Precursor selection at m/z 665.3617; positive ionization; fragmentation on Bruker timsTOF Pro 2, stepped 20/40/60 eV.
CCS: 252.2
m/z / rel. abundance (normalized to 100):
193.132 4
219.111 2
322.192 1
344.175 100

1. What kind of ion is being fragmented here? [2M+Na]+
2. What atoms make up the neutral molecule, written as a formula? C17H24FN3O2
3. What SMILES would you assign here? c1ccc(CNC(=O)NC(C)C(=O)N2CCCCC2C)cc1F
